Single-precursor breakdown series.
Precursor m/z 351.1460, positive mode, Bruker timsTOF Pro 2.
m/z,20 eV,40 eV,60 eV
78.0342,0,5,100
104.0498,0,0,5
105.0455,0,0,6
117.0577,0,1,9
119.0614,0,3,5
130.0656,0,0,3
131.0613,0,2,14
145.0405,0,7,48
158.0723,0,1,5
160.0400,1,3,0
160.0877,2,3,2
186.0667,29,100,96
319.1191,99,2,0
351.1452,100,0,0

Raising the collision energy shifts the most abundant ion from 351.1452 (C19H19N4O3+) to 78.0342 (C5H4N+).
Question: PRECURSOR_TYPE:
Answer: [M+H]+
Question: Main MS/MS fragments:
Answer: 319.1191 C18H15N4O2+, 186.0667 C10H8N3O+, 78.0342 C5H4N+
Question: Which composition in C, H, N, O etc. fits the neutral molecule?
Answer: C19H18N4O3
Question: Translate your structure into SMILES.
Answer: c1(NC(=O)c2cnn(-c3ccccn3)c2C)cccc(C(=O)OC)c1C
